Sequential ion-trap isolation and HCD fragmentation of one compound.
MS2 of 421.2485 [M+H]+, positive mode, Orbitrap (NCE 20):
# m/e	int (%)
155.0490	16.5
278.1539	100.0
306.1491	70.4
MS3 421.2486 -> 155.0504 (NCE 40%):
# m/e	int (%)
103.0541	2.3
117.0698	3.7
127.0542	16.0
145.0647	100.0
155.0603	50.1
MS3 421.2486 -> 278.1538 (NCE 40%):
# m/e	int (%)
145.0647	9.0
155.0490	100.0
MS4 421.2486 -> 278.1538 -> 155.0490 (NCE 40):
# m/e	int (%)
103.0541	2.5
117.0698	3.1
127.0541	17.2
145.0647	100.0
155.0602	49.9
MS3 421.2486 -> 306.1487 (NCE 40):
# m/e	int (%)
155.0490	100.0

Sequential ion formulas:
C26H33N2O3+ -(C7H13NO2)-> C19H20NO+ -(C8H13N)-> C11H7O+
C26H33N2O3+ -(C6H13NO)-> C20H20NO2+
1. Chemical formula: C26H32N2O3
2. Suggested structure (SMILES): OC1CCCN(C(=O)C2CC3CCCCC3N2C(=O)c2ccc3ccccc3c2)CC1
